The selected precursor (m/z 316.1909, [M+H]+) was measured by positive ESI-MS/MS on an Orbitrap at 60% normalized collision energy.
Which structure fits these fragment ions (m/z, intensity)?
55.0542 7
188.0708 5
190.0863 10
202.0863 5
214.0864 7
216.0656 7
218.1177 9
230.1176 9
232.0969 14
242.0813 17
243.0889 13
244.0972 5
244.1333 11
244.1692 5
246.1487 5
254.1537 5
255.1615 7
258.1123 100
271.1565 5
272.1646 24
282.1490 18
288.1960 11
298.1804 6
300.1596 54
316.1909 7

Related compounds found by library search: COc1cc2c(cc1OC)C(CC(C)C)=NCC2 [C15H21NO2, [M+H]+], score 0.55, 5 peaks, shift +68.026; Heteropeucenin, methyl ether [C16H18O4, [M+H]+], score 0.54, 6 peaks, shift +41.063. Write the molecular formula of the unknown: C19H25NO3. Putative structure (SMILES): COc1cc2c(cc1OC)C1=CC(=O)C(CC(C)C)CN1CC2.
